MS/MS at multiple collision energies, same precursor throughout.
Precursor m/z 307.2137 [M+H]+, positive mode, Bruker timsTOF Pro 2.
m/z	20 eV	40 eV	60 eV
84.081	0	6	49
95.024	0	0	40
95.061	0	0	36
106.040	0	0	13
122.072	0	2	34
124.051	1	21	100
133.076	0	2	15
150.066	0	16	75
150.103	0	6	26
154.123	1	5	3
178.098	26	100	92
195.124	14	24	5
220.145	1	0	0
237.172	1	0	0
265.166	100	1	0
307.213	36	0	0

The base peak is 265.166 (C13H21N4O2+) when the collision energy is low and 124.051 (C5H6N3O+) when it is high.
{"fragments": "265.166 C13H21N4O2+; 195.124 C9H15N4O+; 178.098 C9H12N3O+; 150.103 C8H12N3+; 150.066 C7H8N3O+; 133.076 C8H9N2+; 124.051 C5H6N3O+; 122.072 C6H8N3+", "formula": "C16H26N4O2", "smiles": "CCCC(=O)NC1CCCN(c2cncc(OC(C)C)n2)C1"}
